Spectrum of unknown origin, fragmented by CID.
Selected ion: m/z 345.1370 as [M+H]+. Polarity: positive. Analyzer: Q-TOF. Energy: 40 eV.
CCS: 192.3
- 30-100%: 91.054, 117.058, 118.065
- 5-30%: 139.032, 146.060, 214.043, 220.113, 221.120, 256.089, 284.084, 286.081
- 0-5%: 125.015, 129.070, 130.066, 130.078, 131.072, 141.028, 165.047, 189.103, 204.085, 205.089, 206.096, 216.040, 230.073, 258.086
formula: C19H21ClN2O2
smiles: O=C(NCCO)c1cccc(NC2CC(c3ccccc3Cl)C2)c1
